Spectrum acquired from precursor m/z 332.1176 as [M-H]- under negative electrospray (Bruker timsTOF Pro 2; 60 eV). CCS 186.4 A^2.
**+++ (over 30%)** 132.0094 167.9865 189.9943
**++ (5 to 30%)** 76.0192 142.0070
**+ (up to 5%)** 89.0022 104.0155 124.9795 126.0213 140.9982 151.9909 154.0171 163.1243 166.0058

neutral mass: 333.1244
precursor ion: C17H19ClN3O2-
fragments: 167.9865 C7H3ClNO2-; 151.9909 C7H3ClNO-; 142.0070 C6H5ClNO-; 132.0094 C7H2NO2-; 76.0192 C5H2N-
formula: C17H20ClN3O2
groups: amide, phenol, benzene ring, pyrazole, aryl chloride
name: N-(4-chloro-2-hydroxyphenyl)-3-cyclohexyl-1-methyl-1H-pyrazole-4-carboxamide
smiles: Cn1cc(C(=O)Nc2ccc(Cl)cc2O)c(C2CCCCC2)n1
